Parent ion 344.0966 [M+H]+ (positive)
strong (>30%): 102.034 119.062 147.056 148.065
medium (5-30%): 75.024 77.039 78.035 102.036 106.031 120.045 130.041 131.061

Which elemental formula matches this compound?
C16H11F2N5O2
What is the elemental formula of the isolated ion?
C16H12F2N5O2+
Which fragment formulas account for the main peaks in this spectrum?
102.034 C7H4N+
Can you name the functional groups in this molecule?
nitrile, benzene ring
Q: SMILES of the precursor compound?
N#Cc1ccc(OCc2nnnn2-c2ccc(OC(F)F)cc2)cc1
Annotated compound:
4-({1-[4-(difluoromethoxy)phenyl]-1H-1,2,3,4-tetrazol-5-yl}methoxy)benzonitrile
Which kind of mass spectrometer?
Bruker timsTOF Pro 2
Energy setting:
60 eV
CCS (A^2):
185.2
